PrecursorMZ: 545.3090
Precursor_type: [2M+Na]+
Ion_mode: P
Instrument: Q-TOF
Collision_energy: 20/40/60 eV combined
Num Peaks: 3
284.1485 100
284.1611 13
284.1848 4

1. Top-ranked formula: C13H19N5O
2. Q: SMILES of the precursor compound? CC1(C)CC(CNc2ccc3nncn3n2)CCO1
